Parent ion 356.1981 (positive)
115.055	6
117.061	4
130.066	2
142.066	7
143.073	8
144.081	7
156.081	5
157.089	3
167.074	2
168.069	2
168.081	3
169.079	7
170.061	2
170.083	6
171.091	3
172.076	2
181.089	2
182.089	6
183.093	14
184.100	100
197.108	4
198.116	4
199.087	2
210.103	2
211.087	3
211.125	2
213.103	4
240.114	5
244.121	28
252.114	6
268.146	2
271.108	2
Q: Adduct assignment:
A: [M+H]+
Q: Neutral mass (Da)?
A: 355.1896
Q: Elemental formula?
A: C20H25N3O3
Q: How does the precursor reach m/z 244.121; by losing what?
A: C6H10NO
Q: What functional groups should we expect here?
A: carboxylic acid; amide; benzene ring; pyrazole
Q: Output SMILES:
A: CCN(C(=O)c1ccc(-n2nc(C)c(CCC(=O)O)c2C)cc1)C1CC1
Q: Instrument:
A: Bruker timsTOF Pro 2
Q: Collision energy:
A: 60 eV
Q: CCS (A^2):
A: 195.8
